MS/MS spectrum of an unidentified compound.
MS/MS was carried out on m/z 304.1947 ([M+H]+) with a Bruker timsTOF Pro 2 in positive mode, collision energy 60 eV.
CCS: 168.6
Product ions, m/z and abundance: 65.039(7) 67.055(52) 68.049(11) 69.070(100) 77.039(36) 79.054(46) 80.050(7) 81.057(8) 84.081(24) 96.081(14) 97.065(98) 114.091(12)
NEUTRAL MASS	303.1868
PRECURSOR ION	C15H30NO3S+
FRAGMENTS	97.065 C6H9O+; 79.054 C6H7+; 77.039 C6H5+; 69.070 C5H9+; 67.055 C5H7+
FORMULA	C15H29NO3S
RDBE	2
GROUPS	secondary amine
SMILES	CC1CCCC(NCC2(S(C)(=O)=O)CCOCC2)C1C
